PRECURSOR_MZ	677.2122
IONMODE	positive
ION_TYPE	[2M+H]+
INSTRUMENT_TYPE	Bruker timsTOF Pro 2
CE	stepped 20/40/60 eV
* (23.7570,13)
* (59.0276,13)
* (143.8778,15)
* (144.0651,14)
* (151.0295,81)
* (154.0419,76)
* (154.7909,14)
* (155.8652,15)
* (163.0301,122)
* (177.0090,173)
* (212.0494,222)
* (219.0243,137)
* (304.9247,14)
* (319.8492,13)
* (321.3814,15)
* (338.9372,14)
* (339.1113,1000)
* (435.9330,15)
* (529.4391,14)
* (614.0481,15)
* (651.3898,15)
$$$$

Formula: C16H19ClN2O4
Smiles: CN(CC(=O)O)C(=O)C1CCC(=O)N(C)C1c1cccc(Cl)c1
Name: 2-{1-[2-(3-chlorophenyl)-1-methyl-6-oxopiperidin-3-yl]-N-methylformamido}acetic acid
